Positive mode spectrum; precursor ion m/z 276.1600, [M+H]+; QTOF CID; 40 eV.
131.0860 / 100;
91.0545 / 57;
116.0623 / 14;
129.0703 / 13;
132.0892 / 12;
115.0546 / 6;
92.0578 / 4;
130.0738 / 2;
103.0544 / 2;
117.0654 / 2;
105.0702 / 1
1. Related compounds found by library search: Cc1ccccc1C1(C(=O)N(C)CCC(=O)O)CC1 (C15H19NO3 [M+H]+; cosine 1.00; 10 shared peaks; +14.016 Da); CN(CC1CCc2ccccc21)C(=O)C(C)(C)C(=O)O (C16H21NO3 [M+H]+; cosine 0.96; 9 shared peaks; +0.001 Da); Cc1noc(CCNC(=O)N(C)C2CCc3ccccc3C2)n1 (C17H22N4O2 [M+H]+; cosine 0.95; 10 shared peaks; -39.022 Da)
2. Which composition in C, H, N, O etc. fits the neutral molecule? C16H21NO3
3. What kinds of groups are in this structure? ester; amide; methoxy; benzene ring
4. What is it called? methyl 3-{[1-(2-methylphenyl)cyclopropyl]formamido}butanoate
5. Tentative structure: COC(=O)CC(C)NC(=O)C1(c2ccccc2C)CC1
